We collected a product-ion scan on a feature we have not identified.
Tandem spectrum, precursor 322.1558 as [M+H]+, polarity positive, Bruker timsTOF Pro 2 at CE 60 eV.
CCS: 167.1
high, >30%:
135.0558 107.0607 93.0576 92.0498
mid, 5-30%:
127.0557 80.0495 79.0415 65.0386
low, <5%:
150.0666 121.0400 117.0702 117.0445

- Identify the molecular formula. C19H19N3O2
- Annotation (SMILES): O=C(NCCOc1ccc2ccccc2c1)NCc1cccnc1
